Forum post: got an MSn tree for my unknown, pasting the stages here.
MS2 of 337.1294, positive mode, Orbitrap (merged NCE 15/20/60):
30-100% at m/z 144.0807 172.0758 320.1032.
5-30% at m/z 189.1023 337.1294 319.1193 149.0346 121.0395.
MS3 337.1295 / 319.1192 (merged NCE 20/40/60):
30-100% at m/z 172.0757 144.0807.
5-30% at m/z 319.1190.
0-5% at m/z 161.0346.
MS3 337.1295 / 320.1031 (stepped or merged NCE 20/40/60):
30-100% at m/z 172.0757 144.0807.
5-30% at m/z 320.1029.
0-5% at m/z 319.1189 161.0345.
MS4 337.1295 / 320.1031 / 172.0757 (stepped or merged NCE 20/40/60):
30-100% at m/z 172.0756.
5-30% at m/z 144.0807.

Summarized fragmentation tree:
C18H17N4O3+, minus H2O gives C18H15N4O2+
C18H17N4O3+, minus H3N gives C18H14N3O3+, minus C7H4N2O2 gives C11H10NO+
The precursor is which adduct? [M+H]+. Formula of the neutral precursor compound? C18H16N4O3. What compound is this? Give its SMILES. Cn1c(=O)c(CNC(=O)c2cccnc2C(N)=O)cc2ccccc21.
